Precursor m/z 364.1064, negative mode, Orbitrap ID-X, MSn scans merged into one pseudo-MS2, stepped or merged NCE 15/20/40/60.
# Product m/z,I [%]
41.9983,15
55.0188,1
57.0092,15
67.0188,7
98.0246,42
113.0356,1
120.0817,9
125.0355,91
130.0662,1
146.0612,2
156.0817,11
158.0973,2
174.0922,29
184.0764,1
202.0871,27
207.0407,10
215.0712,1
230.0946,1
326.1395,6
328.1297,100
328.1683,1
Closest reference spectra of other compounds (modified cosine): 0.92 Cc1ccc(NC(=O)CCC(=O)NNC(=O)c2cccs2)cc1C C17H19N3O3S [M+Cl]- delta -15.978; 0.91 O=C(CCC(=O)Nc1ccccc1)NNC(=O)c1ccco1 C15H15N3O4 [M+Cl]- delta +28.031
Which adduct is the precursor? [M+Cl]-
Give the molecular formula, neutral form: C17H19N3O4
Give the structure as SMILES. c1ccoc1C(=O)NNC(=O)CCC(=O)Nc1ccc(C)cc1C
